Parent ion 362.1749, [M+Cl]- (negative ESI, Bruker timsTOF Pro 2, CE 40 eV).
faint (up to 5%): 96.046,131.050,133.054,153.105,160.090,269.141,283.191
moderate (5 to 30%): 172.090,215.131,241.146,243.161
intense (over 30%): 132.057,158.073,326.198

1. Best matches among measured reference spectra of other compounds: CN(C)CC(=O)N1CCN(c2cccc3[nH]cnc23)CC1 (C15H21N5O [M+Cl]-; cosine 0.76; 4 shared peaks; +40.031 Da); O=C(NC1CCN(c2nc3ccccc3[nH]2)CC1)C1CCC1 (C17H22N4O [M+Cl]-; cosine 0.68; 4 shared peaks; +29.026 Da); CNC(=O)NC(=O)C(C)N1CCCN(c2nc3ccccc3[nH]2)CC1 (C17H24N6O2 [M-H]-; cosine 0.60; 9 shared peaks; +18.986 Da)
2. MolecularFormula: C18H25N5O
3. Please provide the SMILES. CC(C(=O)NC1CC1)N1CCCN(c2nc3ccccc3[nH]2)CC1
